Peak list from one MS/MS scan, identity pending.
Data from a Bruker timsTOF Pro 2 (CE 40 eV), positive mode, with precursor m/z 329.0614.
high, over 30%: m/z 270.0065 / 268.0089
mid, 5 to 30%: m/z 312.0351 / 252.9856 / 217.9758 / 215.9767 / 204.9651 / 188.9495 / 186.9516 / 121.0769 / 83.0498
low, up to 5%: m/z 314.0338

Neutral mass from [M+H]+: 329.0614 - 1.0073 = 328.0541 Da.
Allowing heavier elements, C12H17BrN4O2 fits at +1.9 ppm (RDBE 6).
Fragment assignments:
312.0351 C12H15BrN3O2+, loss of ammonia (H3N)
268.0089 C10H11BrN3O+, loss of C2H7NO
215.9767 C6H7BrN3O+, loss of C6H11NO
186.9516 C5H4BrN2O+, loss of C7H14N2O
121.0769 C7H9N2+, loss of C5H9BrN2O2
83.0498 C5H7O+, loss of C7H11BrN4O
Each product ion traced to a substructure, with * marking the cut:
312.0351 *C(=O)CC1CCN(c2ncc(Br)c(OC)n2)CC1
268.0089 *C1CCN(c2ncc(Br)c(OC)n2)CC1
186.9516 *c1ncc(Br)c(OC)n1
This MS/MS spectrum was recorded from COc1nc(N2CCC(CC(N)=O)CC2)ncc1Br, which has the formula C12H17BrN4O2.
